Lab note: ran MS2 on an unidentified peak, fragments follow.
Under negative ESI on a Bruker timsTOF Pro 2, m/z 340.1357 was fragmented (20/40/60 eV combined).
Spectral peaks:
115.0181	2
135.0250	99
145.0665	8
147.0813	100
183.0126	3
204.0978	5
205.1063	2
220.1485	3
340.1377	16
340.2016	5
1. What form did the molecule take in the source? [M-H]-
2. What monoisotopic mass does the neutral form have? 341.1427
3. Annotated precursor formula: C20H19FNO3-
4. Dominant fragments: 147.0813 C10H11O-; 135.0250 C8H4FO-
5. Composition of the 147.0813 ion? C10H11O-
6. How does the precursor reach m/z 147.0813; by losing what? C10H8FNO2
7. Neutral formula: C20H20FNO3
8. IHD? 11
9. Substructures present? amide; alcohol; benzene ring; furan; aryl fluoride
10. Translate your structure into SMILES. Cc1ccc(CC(CO)CNC(=O)c2cc3cccc(F)c3o2)cc1
